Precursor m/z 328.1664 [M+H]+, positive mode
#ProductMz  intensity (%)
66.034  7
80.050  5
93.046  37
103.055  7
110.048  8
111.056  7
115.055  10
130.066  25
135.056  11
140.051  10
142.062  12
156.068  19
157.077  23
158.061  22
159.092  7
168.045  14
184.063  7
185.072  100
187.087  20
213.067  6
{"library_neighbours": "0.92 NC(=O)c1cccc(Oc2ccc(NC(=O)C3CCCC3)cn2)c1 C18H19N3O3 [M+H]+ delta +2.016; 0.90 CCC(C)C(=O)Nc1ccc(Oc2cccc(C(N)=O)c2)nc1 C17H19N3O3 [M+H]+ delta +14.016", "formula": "C18H21N3O3", "smiles": "c1(Oc2ccc(NC(=O)CC(C)(C)C)cn2)cccc(C(N)=O)c1", "instrument": "Bruker timsTOF Pro 2", "collision_energy": "60 eV", "ccs": "190.9"}
